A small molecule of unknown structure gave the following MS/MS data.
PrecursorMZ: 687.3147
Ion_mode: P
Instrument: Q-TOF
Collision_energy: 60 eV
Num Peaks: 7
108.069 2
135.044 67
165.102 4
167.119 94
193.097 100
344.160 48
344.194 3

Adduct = [2M+H]+
Formula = C18H21N3O4
Smiles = Cn1ccnc1C1OCCCC1C(=O)NCc1ccc2c(c1)OCO2
